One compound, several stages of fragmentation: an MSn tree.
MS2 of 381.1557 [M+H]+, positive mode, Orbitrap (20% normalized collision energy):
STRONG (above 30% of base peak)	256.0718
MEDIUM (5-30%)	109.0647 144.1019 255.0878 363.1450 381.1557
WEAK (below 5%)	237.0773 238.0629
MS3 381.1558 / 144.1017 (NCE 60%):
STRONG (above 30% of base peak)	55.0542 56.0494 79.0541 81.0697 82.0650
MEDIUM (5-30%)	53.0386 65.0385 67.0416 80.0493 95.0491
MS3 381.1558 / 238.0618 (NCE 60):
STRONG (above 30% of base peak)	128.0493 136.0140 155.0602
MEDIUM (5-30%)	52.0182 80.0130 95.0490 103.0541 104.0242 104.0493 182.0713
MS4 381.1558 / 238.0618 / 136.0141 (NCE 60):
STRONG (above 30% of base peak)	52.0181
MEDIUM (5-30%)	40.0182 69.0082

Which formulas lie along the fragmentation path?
C20H21N4O4+, minus C13H7N3O2 gives C7H14NO2+
C20H21N4O4+, minus C7H13NO2 gives C13H8N3O2+
Empirical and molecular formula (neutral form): C20H20N4O4. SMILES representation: O=C(NC1CCCCC1C(=O)O)c1c[nH]n2c(=O)cc(-c3ccccc3)nc12.
